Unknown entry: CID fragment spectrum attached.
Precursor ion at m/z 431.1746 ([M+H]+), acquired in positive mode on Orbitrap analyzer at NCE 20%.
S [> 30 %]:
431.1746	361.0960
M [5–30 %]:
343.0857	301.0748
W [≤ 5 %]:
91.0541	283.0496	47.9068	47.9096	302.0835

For [M+H]+ the neutral molecule weighs 431.1746 - 1.0073 = 430.1673.
Against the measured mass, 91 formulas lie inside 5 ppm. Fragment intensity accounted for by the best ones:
C13H22N10O7 +0.1 ppm, 97%
C21H26N4O4S -0.4 ppm, 97%
C21H32ClO5P -0.6 ppm, 97%
C22H32Cl2O4 -1.0 ppm, 97%
C29H22N2O2 -1.9 ppm, 97%
Fragment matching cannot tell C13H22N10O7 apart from C21H26N4O4S; the correct formula is C21H26N4O4S (-0.4 ppm, RDBE 11).
Major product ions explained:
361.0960 C16H17N4O4S+, loss of C5H10
343.0857 C16H15N4O3S+, loss of C5H12O
301.0748 C14H13N4O2S+, loss of C7H14O2
91.0541 C7H7+, loss of C14H20N4O4S; benzyl/tropylium
Which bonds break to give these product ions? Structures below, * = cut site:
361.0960 *OC(=O)CSc1nc2c(c(=O)n(Cc3ccccc3)c(=O)n2C)n1C
343.0857 *C(=O)CSc1nc2c(c(=O)n(Cc3ccccc3)c(=O)n2C)n1C
301.0748 *Sc1nc2c(c(=O)n(Cc3ccccc3)c(=O)n2C)n1C
91.0541 *Cc1ccccc1
Annotation: CCCCCOC(=O)CSc1nc2c(c(=O)n(Cc3ccccc3)c(=O)n2C)n1C, C21H26N4O4S
